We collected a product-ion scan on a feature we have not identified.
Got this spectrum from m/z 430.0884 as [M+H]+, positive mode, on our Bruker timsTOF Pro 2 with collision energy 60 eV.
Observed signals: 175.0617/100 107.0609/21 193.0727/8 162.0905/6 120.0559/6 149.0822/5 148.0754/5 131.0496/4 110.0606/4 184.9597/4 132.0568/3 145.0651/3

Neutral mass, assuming [M+H]+: 430.0884 - 1.0073 = 429.0811 Da.
The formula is C19H20BrN5O2 (+2.5 ppm, RDBE 12).
Interpretation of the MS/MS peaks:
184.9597 C7H6BrO+, loss of C12H15N5O
175.0617 C8H7N4O+, loss of C11H14BrNO
149.0822 C7H9N4+, loss of C12H12BrNO2
132.0568 C7H6N3+, loss of C12H15BrN2O2
131.0496 C9H7O+, loss of C10H14BrN5O
110.0606 C6H8NO+, loss of C13H13BrN4O
For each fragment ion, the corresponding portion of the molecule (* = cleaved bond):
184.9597 *C(*)Oc1cccc(Br)c1
175.0617 *C(=O)c1nc2nc(C)cc(C)n2n1
149.0822 *c1nc2nc(C)cc(C)n2n1
110.0606 *C(=O)N1CCC(*)CC1
ID: C1CN(C(=O)c2nc3nc(C)cc(C)n3n2)CCC1Oc1cccc(Br)c1  FORMULA: C19H20BrN5O2
